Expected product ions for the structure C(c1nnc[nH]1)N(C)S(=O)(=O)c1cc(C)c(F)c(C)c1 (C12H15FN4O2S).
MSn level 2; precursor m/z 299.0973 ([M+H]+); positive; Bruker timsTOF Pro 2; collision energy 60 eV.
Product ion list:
+++, > 30 % | 77.039; 103.055; 123.061
++, 5–30 % | 70.041; 82.041; 83.048; 95.030; 97.045; 101.039; 102.047; 121.045
+, ≤ 5 % | 75.023
Collision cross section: 172.4
